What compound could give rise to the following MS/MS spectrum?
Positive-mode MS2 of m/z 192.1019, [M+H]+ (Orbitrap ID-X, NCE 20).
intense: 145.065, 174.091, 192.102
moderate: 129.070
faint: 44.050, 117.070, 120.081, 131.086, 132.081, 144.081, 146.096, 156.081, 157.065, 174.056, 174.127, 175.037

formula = C11H13NO2
smiles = c1ccccc1C1CNCC1C(=O)O
